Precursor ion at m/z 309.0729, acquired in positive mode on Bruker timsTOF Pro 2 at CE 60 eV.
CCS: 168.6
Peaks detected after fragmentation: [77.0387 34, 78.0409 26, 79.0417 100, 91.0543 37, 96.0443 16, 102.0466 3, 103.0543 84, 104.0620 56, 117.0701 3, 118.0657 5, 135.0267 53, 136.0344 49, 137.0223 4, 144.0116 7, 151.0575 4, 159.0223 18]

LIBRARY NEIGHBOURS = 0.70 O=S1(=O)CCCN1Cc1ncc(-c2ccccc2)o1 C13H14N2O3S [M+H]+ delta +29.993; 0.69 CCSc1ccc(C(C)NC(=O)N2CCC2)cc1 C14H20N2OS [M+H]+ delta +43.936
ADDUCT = [M+H]+
CANDIDATE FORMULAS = C14H16N2O2S2 (+1.0 ppm), C12H13N4O4P (-5.9 ppm), C13H15ClF2O4 (+9.5 ppm); 77 CHNOPSFCl formulas within 10 ppm
FORMULA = C14H16N2O2S2
DIAGNOSTIC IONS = 91.0543 = benzyl/tropylium; 77.0387 = phenyl
SMILES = CSCC(NS(=O)(=O)c1cccnc1)c1ccccc1
NAME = N-[2-(methylsulfanyl)-1-phenylethyl]pyridine-3-sulfonamide
